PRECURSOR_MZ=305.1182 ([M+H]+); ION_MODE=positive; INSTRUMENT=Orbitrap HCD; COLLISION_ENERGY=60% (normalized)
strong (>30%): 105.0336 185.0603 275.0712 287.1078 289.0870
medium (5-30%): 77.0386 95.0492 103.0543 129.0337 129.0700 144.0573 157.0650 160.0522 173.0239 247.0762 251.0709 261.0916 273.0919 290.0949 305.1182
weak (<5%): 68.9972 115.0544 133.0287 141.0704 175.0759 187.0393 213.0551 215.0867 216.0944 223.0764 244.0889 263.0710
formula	C20H16O3
np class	Shikimates and Phenylpropanoids; Flavonoids
name	8,8-Dimethyl-2-phenyl-4H,8H-benzo(1,2-b:3,4-b')dipyran-4-one
smiles	CC1(C)C=Cc2c(ccc3c(=O)cc(-c4ccccc4)oc23)O1
main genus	Lonchocarpus
